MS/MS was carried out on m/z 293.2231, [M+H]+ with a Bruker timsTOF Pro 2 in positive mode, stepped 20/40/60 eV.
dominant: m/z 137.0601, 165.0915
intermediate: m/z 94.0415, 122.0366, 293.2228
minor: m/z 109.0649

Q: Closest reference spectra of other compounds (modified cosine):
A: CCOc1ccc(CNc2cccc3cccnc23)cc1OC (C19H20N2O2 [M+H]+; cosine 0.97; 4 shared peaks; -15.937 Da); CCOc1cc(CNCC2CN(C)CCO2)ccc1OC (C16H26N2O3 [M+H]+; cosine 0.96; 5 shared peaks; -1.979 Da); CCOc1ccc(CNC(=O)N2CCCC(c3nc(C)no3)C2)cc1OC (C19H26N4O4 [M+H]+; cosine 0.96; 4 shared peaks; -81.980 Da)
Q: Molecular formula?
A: C17H28N2O2
Q: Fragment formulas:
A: 165.0915 C10H13O2+; 137.0601 C8H9O2+; 122.0366 C7H6O2+; 94.0415 C6H6O+
Q: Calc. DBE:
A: 5
Q: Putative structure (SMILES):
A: CCOc1cc(CNCC2CCCN(C)C2)ccc1OC
